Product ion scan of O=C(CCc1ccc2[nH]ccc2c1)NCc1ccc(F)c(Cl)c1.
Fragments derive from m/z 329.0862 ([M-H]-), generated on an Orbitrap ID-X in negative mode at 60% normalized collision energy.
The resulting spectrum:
122.0404 1.00 C7H5FN-
164.0508 0.84
144.0447 0.60 C9H6NO-
169.0763 0.43 C11H9N2-
102.0343 0.27 C7H4N-
41.9980 0.26 CNO-
129.0576 0.24 C9H7N-
58.0292 0.22 C2H4NO-
200.0274 0.21
142.0654 0.16 C10H8N-
144.0810 0.16 C10H10N-
157.0214 0.13
116.0498 0.12 C8H6N-
117.0339 0.10
95.0296 0.10 C6H4F-
128.9906 0.09 C6H3ClF-
